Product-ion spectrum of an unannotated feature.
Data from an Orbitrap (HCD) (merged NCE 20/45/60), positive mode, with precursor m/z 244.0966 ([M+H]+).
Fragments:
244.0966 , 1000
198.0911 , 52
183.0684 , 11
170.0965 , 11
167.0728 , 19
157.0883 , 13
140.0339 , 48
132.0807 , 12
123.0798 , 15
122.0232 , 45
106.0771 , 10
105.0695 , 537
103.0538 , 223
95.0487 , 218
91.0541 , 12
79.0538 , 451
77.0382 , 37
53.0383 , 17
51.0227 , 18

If [M+H]+ is correct, the neutral compound is 244.0966 - 1.0073 = 243.0893 Da.
For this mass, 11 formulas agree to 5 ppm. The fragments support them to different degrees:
C14H13NO3 -0.9 ppm, 99%
C9H14ClN5O +2.6 ppm, 89%
C8H14N5O2P +3.3 ppm, 94%
Preferred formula C14H13NO3 -- -0.9 ppm, RDBE 9, strongest fragment support.
Fragment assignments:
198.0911 C13H12NO+, loss of formic acid (or H2O + CO) (CH2O2)
140.0339 C6H6NO3+, loss of C8H8
122.0232 C6H4NO2+, loss of C8H10O
105.0695 C8H9+, loss of C6H5NO3
103.0538 C8H7+, loss of C6H7NO3
77.0382 C6H5+, loss of C8H9NO3; phenyl
Which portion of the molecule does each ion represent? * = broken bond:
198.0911 *c1ccc(=O)n(-c2ccc(C)c(C)c2)c1
140.0339 *n1cc(C(=O)O)ccc1=O
122.0232 *C(=O)c1ccc(=O)n(*)c1
105.0695 *c1ccc(C)c(C)c1
Match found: C14H13NO3 / c1cc(C)c(C)cc1-n1cc(C(=O)O)ccc1=O
